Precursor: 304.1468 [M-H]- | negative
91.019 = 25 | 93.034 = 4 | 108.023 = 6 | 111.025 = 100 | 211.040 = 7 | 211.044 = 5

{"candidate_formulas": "C16H20FN3O2 (+0.4 ppm), C9H20FN9S (-1.8 ppm), C11H20F5N3O (+4.7 ppm), C11H23N5O3S (+6.3 ppm), C16H23N3OS (-6.9 ppm); 21 CHNOPSFCl formulas within 10 ppm", "formula": "C16H20FN3O2", "name": "N-(2-cyano-2-methylethyl)-2-(3-fluorophenyl)-2-(morpholin-4-yl)acetamide", "smiles": "CC(C#N)CNC(=O)C(c1cccc(F)c1)N1CCOCC1", "instrument": "Bruker timsTOF Pro 2", "collision_energy": "60 eV", "ccs": "184.9"}
